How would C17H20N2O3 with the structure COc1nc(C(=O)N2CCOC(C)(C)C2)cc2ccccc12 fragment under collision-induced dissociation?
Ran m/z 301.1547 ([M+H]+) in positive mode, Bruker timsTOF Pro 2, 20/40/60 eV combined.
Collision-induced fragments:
LARGE [30-100%] at m/z 143.0375 [C9H5NO+], 158.0610 [C10H8NO+], 186.0558 [C11H8NO2+], 301.1549 [C17H21N2O3+].
MEDIUM [5-30%] at m/z 98.0974 [C6H12N+], 115.0426 [C8H5N+], 229.0979 [C13H13N2O2+], 230.1058 [C13H14N2O2+], 283.1453 [C17H19N2O2+].
CCS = 170.8
